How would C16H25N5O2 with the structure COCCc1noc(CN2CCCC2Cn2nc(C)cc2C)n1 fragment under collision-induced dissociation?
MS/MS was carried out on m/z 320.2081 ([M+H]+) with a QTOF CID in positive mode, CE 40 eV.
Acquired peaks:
82.066; 2 "C5H8N+" | 84.081; 17 "C5H10N+" | 94.066; 4 "C6H8N+" | 96.081; 100 "C6H10N+" | 109.076; 7 "C6H9N2+" | 139.087; 25 | 192.150; 6 "C11H18N3+"
